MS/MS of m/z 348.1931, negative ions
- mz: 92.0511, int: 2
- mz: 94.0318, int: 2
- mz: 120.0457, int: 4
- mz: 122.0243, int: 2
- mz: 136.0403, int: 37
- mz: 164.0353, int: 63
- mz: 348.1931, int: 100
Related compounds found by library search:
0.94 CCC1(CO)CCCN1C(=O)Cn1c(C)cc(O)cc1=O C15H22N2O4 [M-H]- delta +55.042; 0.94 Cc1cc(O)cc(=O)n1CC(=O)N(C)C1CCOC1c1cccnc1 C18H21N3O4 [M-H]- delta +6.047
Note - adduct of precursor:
[M-H]-
Formula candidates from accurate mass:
C18H27N3O4 (+0.6 ppm), C18H33ClFNS (-0.7 ppm), C19H28FN3S (+4.5 ppm), C17H32ClNO4 (-4.6 ppm); 28 CHNOPSFCl formulas within 10 ppm
Formula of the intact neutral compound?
C18H27N3O4
Note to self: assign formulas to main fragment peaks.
164.0353 C8H6NO3-; 136.0403 C7H6NO2-; 120.0457 C7H6NO-
Structural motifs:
amide; tertiary amine; pyridine; piperidine; morpholine
Assigned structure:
Cc1cc(O)cc(=O)n1CC(=O)N1CCCC(CN2CCOCC2)C1
MS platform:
Bruker timsTOF Pro 2
Energy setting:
20/40/60 eV combined
Collision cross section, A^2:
181.3
